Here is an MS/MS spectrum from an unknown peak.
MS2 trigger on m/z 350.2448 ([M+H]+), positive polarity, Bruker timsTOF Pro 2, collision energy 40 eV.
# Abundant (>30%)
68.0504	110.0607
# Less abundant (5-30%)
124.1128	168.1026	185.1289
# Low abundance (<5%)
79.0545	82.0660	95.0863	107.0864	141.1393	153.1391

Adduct [M+H]+ -> M = 350.2448 - 1.0073 = 349.2375 Da
Formula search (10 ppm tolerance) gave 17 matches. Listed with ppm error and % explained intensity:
C12H31N9OS +0.8 ppm, 100%
C19H31N3O3 +2.8 ppm, 100%
C13H32N7O2P +5.8 ppm, 100%
C12H28FN9O2 +7.2 ppm, 100%
Parsimony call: C19H31N3O3 (+2.8 ppm, RDBE 6) beats C12H31N9OS, which covers the fragments equally but needs more heteroatom kinds.
The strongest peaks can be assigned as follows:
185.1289 C9H17N2O2+, loss of C10H15NO
168.1026 C9H14NO2+, loss of C10H18N2O
141.1393 C8H17N2+, loss of C11H15NO3
124.1128 C8H14N+, loss of C11H18N2O3
110.0607 C6H8NO+, loss of C13H24N2O2
107.0864 C8H11+, loss of C11H21N3O3
68.0504 C4H6N+, loss of C15H26N2O3
In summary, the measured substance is Cc1noc(C)c1CNC1CCC2(CC1)CN(C(=O)OC(C)(C)C)C2, of composition C19H31N3O3.
